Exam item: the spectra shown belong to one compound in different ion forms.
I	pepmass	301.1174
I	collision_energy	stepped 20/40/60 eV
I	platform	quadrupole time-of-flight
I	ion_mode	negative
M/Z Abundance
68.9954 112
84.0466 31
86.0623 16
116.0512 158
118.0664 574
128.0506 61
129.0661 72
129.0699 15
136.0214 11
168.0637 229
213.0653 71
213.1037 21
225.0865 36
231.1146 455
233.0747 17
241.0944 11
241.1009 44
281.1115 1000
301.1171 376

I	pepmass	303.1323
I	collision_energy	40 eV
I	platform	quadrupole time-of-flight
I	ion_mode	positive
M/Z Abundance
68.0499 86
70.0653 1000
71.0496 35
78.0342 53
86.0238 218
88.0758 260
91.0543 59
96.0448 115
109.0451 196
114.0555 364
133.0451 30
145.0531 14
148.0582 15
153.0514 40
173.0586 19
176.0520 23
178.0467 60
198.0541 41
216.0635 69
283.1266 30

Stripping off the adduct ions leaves 302.1247 from 301.1174 as [M-H]-; 302.1250 from 303.1323 as [M+H]+.
Provide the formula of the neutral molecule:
C14H17F3N2O2
Assign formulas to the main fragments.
from the [M+H]+ precursor, 114.0555 C5H8NO2+, 96.0448 C5H6NO+, 88.0758 C4H10NO+, 86.0238 C3H4NO2+, 70.0653 C4H8N+
What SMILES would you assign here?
O=C(NC(Cc1ccccc1)C(F)(F)F)N1CCC(O)C1
Can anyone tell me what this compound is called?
3-hydroxy-N-(1,1,1-trifluoro-3-phenylpropan-2-yl)pyrrolidine-1-carboxamide
